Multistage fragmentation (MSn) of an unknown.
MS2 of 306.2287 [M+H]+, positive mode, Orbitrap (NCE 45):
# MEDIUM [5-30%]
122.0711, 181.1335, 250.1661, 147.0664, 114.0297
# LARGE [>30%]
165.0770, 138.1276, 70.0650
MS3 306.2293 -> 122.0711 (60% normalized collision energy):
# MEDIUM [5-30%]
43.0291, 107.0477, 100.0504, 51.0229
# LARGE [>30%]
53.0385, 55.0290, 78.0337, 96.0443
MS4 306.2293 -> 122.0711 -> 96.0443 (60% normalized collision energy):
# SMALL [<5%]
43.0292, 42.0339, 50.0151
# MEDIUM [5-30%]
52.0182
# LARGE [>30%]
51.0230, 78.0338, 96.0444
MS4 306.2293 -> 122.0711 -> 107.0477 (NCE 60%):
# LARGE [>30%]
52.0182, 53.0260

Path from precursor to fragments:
C16H28N5O+ -(C10H20N2O)-> C6H8N3+ -(CH3)-> C5H5N3+
Empirical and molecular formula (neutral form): C16H27N5O. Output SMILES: CC(C)(C)n1cnc(C(=O)NC2CC(N3CCCCC3)C2)n1.
